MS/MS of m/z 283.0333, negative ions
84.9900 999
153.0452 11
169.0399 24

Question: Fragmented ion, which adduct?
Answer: [M-H]-
Question: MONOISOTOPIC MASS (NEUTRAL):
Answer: 284.0409
Question: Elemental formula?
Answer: C12H7F3N2O3
Question: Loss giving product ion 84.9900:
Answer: C11H6N2O2
Question: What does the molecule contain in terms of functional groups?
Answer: carboxylic acid; benzene ring; trifluoromethyl
Question: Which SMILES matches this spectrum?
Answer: O=C(O)c1cncc(-c2ccc(OC(F)(F)F)cc2)n1
Question: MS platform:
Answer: Orbitrap ID-X
Question: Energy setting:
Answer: 60% (normalized)
